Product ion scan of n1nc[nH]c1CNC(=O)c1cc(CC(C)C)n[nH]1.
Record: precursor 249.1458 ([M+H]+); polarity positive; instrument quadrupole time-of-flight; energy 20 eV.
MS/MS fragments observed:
# mass,INTENSITY
82.0405,65
150.1030,249
151.0871,999
231.1357,601
249.1464,251
